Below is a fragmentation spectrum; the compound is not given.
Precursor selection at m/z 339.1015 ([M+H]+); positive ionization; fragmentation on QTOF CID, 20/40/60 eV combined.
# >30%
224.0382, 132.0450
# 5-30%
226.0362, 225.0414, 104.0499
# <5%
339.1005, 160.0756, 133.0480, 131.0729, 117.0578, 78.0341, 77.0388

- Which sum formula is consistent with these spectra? C15H18N2O5S
- Elucidated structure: O=C(O)C1CCCN1C(=O)c1ccc(N2CCCS2(=O)=O)cc1
